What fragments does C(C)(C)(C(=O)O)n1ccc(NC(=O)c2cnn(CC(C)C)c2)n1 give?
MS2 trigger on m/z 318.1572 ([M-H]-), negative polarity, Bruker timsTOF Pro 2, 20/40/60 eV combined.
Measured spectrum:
  318.157	846 C15H20N5O3-
  274.167	66 C14H20N5O-
  232.120	157 C11H14N5O-
  166.099	999 C8H12N3O-
  123.093	52 C7H11N2-
  108.020	57 C4H2N3O-
  107.061	28 C6H7N2-
Ion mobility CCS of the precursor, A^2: 173.7
